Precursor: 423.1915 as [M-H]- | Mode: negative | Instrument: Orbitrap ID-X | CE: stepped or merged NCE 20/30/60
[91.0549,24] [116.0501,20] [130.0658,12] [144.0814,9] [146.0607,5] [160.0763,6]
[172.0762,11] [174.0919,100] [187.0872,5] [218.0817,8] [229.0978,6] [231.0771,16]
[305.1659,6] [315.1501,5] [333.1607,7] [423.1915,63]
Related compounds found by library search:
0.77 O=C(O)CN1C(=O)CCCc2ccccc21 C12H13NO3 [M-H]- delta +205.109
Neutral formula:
C24H28N2O5
What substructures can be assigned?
carboxylic acid; ester; lactam; secondary amine; benzene ring
Can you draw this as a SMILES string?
CCOC(=O)C(CCc1ccccc1)NC1CCc2ccccc2N(CC(=O)O)C1=O
Best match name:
benazepril
